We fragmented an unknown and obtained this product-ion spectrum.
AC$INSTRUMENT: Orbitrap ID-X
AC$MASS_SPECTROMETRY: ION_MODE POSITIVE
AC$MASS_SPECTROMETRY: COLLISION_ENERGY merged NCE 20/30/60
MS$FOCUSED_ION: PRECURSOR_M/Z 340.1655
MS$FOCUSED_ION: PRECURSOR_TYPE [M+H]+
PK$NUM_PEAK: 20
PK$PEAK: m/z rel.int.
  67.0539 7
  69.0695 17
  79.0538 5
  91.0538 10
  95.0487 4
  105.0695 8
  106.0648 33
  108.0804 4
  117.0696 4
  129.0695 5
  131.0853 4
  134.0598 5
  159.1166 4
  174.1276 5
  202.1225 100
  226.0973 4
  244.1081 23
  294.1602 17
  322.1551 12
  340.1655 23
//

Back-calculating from [M+H]+, 340.1655 - 1.0073 yields a neutral mass of 339.1582 Da.
22 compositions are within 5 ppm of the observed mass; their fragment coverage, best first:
C19H21N3O3 -0.2 ppm, 100%
C16H22FN3O4 -3.6 ppm, 99%
C9H19F2N9O3 +1.0 ppm, 97%
C10H23FN7O3P -0.5 ppm, 93%
C12H18FN9O2 +4.3 ppm, 89%
Top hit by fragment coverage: C19H21N3O3 [-0.2 ppm, RDBE 11]
Annotated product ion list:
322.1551 C19H20N3O2+, loss of water (H2O)
294.1602 C18H20N3O+, loss of formic acid (or H2O + CO) (CH2O2)
244.1081 C13H14N3O2+, loss of C6H8O
202.1225 C13H16NO+, loss of C6H6N2O2
134.0598 C8H8NO+, loss of C11H14N2O2
106.0648 C7H8N+, loss of C12H14N2O3
91.0538 C7H7+, loss of C12H15N3O3; benzyl/tropylium
69.0695 C5H9+, loss of C14H13N3O3
67.0539 C5H7+, loss of C14H15N3O3
Fragments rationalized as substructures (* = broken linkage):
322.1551 *C(=O)c1cccc(NCc2cccc(NC(=O)C3CCCC3)c2)n1
294.1602 *c1cccc(NCc2cccc(NC(=O)C3CCCC3)c2)n1
244.1081 *Nc1cccc(CNc2cccc(C(=O)O)n2)c1
202.1225 *Cc1cccc(NC(=O)C2CCCC2)c1
The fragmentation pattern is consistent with O=C(O)c1cccc(NCc2cccc(NC(=O)C3CCCC3)c2)n1, formula C19H21N3O3.
